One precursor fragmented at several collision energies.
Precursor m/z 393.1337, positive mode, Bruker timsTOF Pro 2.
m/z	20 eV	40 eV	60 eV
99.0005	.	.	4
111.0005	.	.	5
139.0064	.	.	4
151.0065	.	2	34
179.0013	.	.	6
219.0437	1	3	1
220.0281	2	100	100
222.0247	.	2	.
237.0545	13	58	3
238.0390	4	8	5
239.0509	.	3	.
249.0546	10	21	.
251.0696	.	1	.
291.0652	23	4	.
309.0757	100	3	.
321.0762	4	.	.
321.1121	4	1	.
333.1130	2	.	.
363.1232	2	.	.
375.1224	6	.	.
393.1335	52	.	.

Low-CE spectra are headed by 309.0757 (C13H14ClN4O3+); high-CE spectra are headed by 220.0281 (C10H7ClN3O+).
What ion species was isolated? [M+H]+. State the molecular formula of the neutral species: C18H21ClN4O4. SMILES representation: Cc1nc(C(=O)N(CCC(=O)O)C2CCOCC2)nn1-c1ccccc1Cl.
